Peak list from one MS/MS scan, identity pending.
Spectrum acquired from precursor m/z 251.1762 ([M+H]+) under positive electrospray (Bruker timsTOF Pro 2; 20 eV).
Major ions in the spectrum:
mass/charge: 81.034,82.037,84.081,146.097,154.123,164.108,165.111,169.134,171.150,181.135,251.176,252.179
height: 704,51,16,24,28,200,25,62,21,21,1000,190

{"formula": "C14H22N2O2", "smiles": "CC(C)C(=O)NC1CCCN(Cc2ccco2)C1"}
